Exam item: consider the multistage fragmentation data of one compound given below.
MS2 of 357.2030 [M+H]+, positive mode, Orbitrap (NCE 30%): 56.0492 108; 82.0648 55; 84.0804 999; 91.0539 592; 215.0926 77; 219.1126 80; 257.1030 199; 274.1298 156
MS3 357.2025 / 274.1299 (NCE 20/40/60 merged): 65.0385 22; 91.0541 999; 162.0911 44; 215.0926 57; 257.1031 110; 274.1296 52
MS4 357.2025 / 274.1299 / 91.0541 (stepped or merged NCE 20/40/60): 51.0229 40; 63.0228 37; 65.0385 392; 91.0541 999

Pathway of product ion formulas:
C18H25N6O2+, minus C5H9N gives C13H16N5O2+, minus C6H9N5O2 gives C7H7+
{"formula": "C18H24N6O2", "smiles": "NC(=O)CCN(Cc1ccccc1)C(=O)c1cn(C2CCNCC2)nn1"}
